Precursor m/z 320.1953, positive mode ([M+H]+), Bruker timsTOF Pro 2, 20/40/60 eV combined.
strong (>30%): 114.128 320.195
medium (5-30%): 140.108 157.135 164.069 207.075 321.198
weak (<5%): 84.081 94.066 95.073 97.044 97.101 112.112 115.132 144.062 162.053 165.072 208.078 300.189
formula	C15H24F3N3O
rdbe	4
smiles	CCC1(CC)CN(C(=O)NCC23CNCC2(C(F)(F)F)C3)C1
